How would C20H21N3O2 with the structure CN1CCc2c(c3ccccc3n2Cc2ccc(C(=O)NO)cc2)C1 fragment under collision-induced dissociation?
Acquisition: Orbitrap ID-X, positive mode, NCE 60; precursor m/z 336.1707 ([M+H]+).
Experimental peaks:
intense (30-100%): 150.0550 [C8H8NO2+] / 118.0411 [C8H6O+] / 44.0494 [C2H6N+]
moderate (5-30%): 144.0808 [C10H10N+] / 132.0443 [C8H6NO+] / 90.0462 [C7H6+]
faint (0-5%): 122.0599 [C7H8NO+] / 105.0333 [C7H5O+] / 104.0493 [C7H6N+] / 95.0489
